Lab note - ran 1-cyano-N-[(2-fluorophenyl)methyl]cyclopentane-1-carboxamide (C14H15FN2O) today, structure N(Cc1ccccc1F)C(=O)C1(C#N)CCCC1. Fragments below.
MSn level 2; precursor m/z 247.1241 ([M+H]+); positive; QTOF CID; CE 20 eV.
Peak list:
[94.065,0.08] [C6H8N+]|[96.081,0.03] [C6H10N+]|
[109.045,1.00] [C7H6F+]|[122.061,0.10] [C7H8NO+]|
[151.087,0.17] [C8H11N2O+]|[247.124,0.14] [C14H16FN2O+]
